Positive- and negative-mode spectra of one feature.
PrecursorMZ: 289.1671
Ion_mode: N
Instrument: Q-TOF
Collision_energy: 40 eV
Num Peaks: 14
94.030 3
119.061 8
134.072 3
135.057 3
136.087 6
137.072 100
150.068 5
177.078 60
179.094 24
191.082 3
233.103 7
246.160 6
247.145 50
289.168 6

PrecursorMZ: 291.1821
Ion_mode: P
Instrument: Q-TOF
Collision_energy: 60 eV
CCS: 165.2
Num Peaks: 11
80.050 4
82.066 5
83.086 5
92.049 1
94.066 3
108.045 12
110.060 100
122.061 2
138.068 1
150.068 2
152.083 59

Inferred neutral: 290.1744 from 289.1671 as [M-H]-, 290.1748 from 291.1821 as [M+H]+
Question: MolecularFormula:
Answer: C15H22N4O2
Question: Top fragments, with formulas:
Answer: from the [M+H]+ precursor, 152.083 C7H10N3O+; 110.060 C6H8NO+; 108.045 C6H6NO+; 83.086 C6H11+; 82.066 C5H8N+
Question: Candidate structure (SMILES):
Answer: C=C(C)CC(C)C(=O)N1CCC(c2cc(O)nc(N)n2)C1
